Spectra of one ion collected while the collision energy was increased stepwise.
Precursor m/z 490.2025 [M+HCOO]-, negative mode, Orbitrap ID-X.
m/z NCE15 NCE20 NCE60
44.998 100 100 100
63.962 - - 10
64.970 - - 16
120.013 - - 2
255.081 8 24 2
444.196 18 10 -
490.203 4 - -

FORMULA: C23H31N3O4S
SMILES: COc1ccccc1N1CCN(S(=O)(=O)CCNC(=O)CCCc2ccccc2)CC1
